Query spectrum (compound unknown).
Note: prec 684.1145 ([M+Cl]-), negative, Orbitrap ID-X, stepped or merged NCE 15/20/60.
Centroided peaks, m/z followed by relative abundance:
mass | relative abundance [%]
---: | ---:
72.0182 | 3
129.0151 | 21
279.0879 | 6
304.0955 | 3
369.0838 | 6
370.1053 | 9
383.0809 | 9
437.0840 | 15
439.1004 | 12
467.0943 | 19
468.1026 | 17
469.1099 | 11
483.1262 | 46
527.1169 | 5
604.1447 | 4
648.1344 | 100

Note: [M+Cl]- assumed; M = 684.1145 - 34.9694 = 649.1451 Da.
Candidates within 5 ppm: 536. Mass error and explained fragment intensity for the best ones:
C39H21F2N3O5 +0.3 ppm, 64%
C20H36ClF3N3O11PS +0.3 ppm, 77%
C27H28Cl2F2N9O2P +0.4 ppm, 73%
C22H33ClF4N7O3PS2 +0.4 ppm, 85%
C31H25F2N5O7S +1.3 ppm, 95%
Record: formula C31H25F2N5O7S; mass accuracy +1.3 ppm; RDBE 21; chosen by fragment support.
Fragments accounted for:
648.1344 C31H24F2N5O7S-, loss of hydrogen chloride (ClH)
604.1447 C30H24F2N5O5S-, loss of CHClO2
The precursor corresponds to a C31H25F2N5O7S species with structure COc1ncc(-c2ccc3c(Nc4cc(Oc5cc(F)cc(F)c5)cc(C(=O)O)c4)c(S(=O)(=O)NC4CC4)cnc3c2)c(OC)n1.
